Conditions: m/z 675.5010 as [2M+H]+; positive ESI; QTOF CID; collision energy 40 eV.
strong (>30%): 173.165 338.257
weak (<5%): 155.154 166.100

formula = C17H31N5O2
precursor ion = C34H63N10O4+
smiles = CCn1nc(C)c(NC(=O)N2CCN(CC(C)(C)O)CC2C)c1C
